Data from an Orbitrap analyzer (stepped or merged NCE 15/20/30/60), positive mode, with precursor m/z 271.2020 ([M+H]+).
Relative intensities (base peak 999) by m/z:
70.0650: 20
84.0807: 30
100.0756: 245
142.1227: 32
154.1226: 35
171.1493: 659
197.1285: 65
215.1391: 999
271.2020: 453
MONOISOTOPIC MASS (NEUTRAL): 270.1943. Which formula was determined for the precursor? C14H27N2O3+. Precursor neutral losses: C4H8 (butene) to 215.1391, C5H8O2 (a Boc group, as isobutene + CO2) to 171.1493. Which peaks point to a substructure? 100.0756 = methylene-morpholinium. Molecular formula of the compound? C14H26N2O3. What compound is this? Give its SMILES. O=C(OC(C)(C)C)N1CC(CCN2CCOCC2)C1.
